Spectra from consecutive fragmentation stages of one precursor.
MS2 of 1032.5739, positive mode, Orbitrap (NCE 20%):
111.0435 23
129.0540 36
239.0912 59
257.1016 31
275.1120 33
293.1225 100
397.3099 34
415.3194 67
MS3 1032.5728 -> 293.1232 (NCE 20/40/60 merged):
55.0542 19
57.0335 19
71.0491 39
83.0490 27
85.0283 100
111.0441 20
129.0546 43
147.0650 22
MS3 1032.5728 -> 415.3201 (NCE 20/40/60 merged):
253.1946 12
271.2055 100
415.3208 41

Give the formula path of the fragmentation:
C51H86NO20+ -(C39H65NO12)-> C12H21O8+
C51H86NO20+ -(C24H43NO17)-> C27H43O3+
adduct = [M+NH4]+
formula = C51H82O20
class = Steroids and steroid derivatives
smiles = CC1CCC2(OC1)OC1CC3C4CC=C5CC(OC6OC(CO)C(OC7OC(C)C(OC8OC(C)C(O)C(O)C8O)C(O)C7O)C(O)C6OC6OC(C)C(O)C(O)C6O)CCC5(C)C4CCC3(C)C1C2C
name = Formosanin C
reported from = Paris polyphylla, Trachycarpus wagnerianus, Trachycarpus fortunei and 2 more
